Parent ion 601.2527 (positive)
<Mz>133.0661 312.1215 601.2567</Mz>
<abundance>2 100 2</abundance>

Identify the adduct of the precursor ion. [2M+Na]+
What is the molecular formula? C16H19NO4
Which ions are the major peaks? 312.1215 C16H19NNaO4+
Which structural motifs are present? carboxylic acid; amide; benzene ring; pyrrolidine
Structure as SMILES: O=C(O)C1CCCN1C(=O)CC1OCCc2ccccc21
Instrument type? Bruker timsTOF Pro 2
Collision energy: 20/40/60 eV combined
CCS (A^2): 230.7
